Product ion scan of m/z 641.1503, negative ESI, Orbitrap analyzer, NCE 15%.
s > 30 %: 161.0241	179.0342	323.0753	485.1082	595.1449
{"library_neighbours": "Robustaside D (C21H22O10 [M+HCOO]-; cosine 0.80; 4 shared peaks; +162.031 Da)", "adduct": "[M+HCOO]-", "neutral_mass": "596.1530", "formula": "C30H28O13", "smiles": "O=C1C=CC(O)(C=CC(=O)OCC2OC(Oc3ccc(O)cc3)C(O)C(OC(=O)C=CC3(O)C=CC(=O)C=C3)C2O)C=C1"}
